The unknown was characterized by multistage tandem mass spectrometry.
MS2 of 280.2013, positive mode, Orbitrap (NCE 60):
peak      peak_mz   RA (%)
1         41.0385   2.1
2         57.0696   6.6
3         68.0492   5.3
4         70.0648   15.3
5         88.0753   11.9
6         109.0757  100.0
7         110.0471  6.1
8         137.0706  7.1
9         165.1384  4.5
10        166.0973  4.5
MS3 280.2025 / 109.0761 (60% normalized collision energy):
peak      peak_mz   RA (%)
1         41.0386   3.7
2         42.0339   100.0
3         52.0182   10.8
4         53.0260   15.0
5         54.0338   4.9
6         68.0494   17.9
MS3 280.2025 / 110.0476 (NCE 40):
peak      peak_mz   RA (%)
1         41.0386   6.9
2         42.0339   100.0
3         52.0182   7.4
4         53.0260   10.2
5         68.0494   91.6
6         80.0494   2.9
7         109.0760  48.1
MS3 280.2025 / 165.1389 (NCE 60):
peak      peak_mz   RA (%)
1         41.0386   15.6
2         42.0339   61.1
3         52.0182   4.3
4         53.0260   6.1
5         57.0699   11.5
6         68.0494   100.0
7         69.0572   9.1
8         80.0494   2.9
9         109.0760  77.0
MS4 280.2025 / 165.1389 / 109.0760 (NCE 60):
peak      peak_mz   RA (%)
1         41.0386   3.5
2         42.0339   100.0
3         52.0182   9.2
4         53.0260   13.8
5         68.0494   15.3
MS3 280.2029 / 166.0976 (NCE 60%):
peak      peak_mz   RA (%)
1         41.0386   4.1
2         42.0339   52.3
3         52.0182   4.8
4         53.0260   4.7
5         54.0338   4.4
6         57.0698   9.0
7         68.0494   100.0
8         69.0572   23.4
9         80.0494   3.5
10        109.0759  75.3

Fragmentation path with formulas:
C15H26N3O2+, minus C9H17NO2 gives C6H9N2+
C15H26N3O2+, minus C5H9NO2 gives C10H17N2+, minus C4H8 gives C6H9N2+
C15H26N3O2+, minus C7H14O gives C8H12N3O+
Which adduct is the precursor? [M+H]+. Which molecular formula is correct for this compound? C15H25N3O2. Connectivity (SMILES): C(C(C)C)n1nc(C)c(CC(=O)N2CC(C)(O)C2)c1C.
